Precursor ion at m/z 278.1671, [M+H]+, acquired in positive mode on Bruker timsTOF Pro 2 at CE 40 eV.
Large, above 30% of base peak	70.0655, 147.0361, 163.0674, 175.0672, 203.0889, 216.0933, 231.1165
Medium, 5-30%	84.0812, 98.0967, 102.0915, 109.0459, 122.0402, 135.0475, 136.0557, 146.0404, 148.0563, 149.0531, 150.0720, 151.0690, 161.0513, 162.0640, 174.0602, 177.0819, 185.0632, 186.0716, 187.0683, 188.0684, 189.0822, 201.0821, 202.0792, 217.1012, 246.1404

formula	C15H20FN3O
smiles	COCCN1CCN(c2cccc(F)c2C#N)CC1C
name	2-fluoro-6-[4-(2-methoxyethyl)-3-methylpiperazin-1-yl]benzonitrile
